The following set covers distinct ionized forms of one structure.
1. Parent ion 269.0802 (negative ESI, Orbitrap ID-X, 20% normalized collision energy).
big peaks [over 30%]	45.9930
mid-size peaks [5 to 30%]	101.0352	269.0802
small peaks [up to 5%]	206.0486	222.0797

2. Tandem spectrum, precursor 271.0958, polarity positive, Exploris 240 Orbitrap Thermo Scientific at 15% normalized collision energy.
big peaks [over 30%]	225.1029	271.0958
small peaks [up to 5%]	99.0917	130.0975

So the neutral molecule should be 270.0875 from 269.0802 as [M-H]-; 270.0885 from 271.0958 as [M+H]+.
1. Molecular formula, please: C11H15ClN4O2
2. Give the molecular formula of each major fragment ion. from the [M-H]- precursor, 222.0797 C11H13ClN3-, 206.0486 C10H9ClN3-, 101.0352 C3H5N2O2-, 45.9930 NO2-
3. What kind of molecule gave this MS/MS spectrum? Organoheterocyclic compounds > Pyridines and derivatives > Halopyridines
4. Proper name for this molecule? Nitenpyram
5. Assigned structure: CCN(Cc1ccc(Cl)nc1)C(=C[N+](=O)[O-])NC
